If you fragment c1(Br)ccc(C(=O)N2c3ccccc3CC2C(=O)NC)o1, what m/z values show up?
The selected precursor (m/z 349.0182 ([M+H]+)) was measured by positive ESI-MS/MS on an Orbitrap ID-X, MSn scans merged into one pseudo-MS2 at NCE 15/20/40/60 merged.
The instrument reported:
66.010	11	C4H2O+
116.933	24	C3H2Br+
118.065	3	C8H8N+
144.928	4	C4H2BrO+
172.923	100	C5H2BrO2+
289.981	59	C13H9BrNO2+
317.976	19	C14H9BrNO3+
349.016	2
